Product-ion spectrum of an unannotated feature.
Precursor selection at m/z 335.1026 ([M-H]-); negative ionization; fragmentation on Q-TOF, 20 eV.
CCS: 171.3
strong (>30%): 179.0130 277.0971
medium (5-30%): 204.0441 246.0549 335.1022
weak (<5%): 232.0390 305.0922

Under [M-H]-, neutral M equals 335.1026 + 1.0073 = 336.1099 Da.
Taking C14H16F4N2O3 from the 81 candidates at 10 ppm (+0.5 ppm error, RDBE 6).
With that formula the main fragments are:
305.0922 C13H13F4N2O2-, loss of formaldehyde (CH2O)
277.0971 C12H13F4N2O-, loss of C2H2O2
246.0549 C11H8F4NO-, loss of C3H7NO2
204.0441 C9H6F4N-, loss of C5H9NO3
179.0130 C7H3F4O-, loss of C7H12N2O2
Structural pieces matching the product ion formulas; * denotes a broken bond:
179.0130 *Oc1ccc(F)c(C(F)(F)F)c1
Structure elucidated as CC(NC(=O)COc1ccc(F)c(C(F)(F)F)c1)C(=O)N(C)C; its formula is C14H16F4N2O3.
